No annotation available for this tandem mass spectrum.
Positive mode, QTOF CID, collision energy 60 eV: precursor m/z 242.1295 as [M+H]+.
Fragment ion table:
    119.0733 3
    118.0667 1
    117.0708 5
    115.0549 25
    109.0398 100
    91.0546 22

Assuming [M+H]+, what neutral mass results? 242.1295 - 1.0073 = 241.1222 Da.
Of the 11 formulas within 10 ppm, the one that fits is C14H15N3O (+3.0 ppm, RDBE 9).
Working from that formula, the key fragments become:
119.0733 C8H9N+, loss of C6H7N2O
117.0708 C9H9+, loss of C5H7N3O
115.0549 C9H7+, loss of C5H9N3O
109.0398 C5H5N2O+, loss of C9H11N
91.0546 C7H7+, loss of C7H9N3O; benzyl/tropylium
Fragment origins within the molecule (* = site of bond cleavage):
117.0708 *C1CC1c1ccccc1
115.0549 *C1CC1c1ccccc1
109.0398 *C(=O)c1cc(C)n[nH]1
91.0546 *C(*)c1ccccc1
This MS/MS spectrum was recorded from c1(C(=O)NC2CC2c2ccccc2)cc(C)n[nH]1, which has the formula C14H15N3O.
